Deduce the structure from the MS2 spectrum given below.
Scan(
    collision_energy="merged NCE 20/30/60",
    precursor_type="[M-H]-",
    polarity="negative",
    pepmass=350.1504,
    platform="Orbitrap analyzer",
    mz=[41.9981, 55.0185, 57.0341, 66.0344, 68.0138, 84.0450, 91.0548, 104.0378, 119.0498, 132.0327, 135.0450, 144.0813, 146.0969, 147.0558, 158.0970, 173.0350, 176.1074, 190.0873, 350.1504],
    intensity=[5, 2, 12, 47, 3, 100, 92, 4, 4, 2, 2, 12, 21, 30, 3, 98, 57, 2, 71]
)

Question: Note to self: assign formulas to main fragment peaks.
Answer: 173.0350 C9H5N2O2-, 91.0548 C7H7-, 84.0450 C4H6NO-
Question: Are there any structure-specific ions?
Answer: 41.9981 = cyanate
Question: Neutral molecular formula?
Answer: C20H21N3O3
Question: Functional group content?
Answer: urea; benzene ring; morpholine
Question: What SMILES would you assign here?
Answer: Cc1nc2cc(NC(=O)N3CCOC(Cc4ccccc4)C3)ccc2o1
